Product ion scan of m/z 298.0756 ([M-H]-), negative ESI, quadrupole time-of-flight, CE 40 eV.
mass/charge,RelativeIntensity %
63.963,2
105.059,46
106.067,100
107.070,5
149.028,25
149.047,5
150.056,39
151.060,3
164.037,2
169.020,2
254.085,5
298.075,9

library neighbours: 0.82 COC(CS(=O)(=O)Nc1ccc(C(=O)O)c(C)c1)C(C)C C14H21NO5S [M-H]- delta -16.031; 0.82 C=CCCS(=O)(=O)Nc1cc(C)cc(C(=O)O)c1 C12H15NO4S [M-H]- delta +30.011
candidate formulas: C13H17NO5S (+0.4 ppm), C11H19F2NO2S2 (+1.2 ppm), C12H15FN3O3P (-2.1 ppm), C10H18FNO6S (-3.4 ppm), C17H9N5O (+7.2 ppm); 38 CHNOPSFCl formulas within 10 ppm
formula: C13H17NO5S
neutral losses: CO2 (carbon dioxide) to 254.085
groups: carboxylic acid; methoxy; aniline nitrogen; sulfonamide; benzene ring
smiles: COCC1(S(=O)(=O)Nc2cc(C)cc(C(=O)O)c2)CC1
